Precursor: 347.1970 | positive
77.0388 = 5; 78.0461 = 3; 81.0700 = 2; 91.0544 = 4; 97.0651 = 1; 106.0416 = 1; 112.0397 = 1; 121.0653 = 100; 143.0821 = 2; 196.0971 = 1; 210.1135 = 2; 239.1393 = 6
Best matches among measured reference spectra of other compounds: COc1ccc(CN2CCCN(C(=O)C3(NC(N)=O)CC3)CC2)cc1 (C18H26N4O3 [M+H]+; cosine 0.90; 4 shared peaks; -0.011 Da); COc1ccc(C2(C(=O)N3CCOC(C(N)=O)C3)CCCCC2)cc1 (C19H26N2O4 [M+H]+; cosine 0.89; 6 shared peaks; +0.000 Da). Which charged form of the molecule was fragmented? [M+H]+. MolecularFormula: C19H26N2O4. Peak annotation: 239.1393 C12H19N2O3+, 121.0653 C8H9O+, 91.0544 C7H7+, 77.0388 C6H5+. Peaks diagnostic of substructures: 121.0653 = methoxybenzyl; 91.0544 = benzyl/tropylium; 77.0388 = phenyl. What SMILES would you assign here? COc1ccc(CN2CC(C(=O)NCCC3CCCO3)CC2=O)cc1. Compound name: 1-[(4-methoxyphenyl)methyl]-5-oxo-N-[2-(oxolan-2-yl)ethyl]pyrrolidine-3-carboxamide. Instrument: Bruker timsTOF Pro 2. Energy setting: stepped 20/40/60 eV. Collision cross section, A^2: 181.3.
